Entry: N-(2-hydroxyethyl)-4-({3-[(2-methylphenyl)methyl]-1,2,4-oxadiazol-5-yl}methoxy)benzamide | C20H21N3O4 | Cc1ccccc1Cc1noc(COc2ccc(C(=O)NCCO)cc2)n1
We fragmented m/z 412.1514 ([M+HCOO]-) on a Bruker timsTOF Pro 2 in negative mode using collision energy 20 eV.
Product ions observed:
180.0664:100 = C9H10NO3-
366.1448:50 = C20H20N3O4-
336.1347:26 = C19H18N3O3-
262.0837:15 = C12H12N3O4-
247.0719:11 = C12H11N2O4-
248.0803:3
149.0469:2
179.0826:2
CCS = 274.9
